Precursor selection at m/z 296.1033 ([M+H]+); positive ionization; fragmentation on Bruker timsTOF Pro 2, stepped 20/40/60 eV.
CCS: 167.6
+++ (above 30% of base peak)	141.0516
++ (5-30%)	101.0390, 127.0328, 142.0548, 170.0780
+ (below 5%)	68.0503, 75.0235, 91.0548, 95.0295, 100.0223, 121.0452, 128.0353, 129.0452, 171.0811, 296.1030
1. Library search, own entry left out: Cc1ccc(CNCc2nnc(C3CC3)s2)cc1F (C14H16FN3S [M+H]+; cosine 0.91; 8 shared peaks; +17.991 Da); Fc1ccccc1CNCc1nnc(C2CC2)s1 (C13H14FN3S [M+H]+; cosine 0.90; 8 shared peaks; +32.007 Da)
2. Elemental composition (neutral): C14H15F2N3S
3. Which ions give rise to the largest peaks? 170.0780 C9H10F2N+; 141.0516 C8H7F2+; 127.0328 C5H7N2S+; 121.0452 C8H6F+; 101.0390 C8H5+
4. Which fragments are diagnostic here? 91.0548 = benzyl/tropylium
5. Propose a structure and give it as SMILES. c1(CNCc2c(F)cc(C)cc2F)nnc(C2CC2)s1
